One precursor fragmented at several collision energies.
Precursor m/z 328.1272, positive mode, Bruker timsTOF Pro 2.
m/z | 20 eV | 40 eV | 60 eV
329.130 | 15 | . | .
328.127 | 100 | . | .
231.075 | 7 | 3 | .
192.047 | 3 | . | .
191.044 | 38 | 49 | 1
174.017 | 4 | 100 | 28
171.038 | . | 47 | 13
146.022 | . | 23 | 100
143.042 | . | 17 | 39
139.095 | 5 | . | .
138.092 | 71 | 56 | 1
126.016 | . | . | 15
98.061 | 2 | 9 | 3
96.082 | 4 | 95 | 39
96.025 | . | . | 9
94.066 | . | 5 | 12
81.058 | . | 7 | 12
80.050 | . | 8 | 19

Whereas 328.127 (C15H17F3N3O2+) is the most intense fragment under gentle conditions, 146.022 (C6H3F3N+) prevails under harsh ones.
Adduct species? [M+H]+
Which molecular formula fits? C15H16F3N3O2
Write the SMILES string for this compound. Cc1noc(C)c1C(C)(C)NC(=O)c1ccc(C(F)(F)F)nc1
